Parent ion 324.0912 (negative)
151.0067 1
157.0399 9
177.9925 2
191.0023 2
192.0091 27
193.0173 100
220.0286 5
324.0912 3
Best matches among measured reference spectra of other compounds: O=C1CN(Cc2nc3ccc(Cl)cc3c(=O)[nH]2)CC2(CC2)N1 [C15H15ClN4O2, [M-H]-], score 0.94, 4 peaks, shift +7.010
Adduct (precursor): [M-H]-
Formula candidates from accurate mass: C18H16ClN3O (+0.9 ppm), C15H17ClFN3O2 (-2.6 ppm), C8H16F5N5OS (-3.4 ppm); 57 CHNOPSFCl formulas within 10 ppm
What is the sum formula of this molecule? C18H16ClN3O
Translate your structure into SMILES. O=c1[nH]c(CN2CCc3ccccc3C2)nc2cc(Cl)ccc12
Compound: 7-chloro-2-[(1,2,3,4-tetrahydroisoquinolin-2-yl)methyl]-3,4-dihydroquinazolin-4-one
Instrument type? Bruker timsTOF Pro 2
Energy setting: 40 eV
CCS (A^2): 180.0
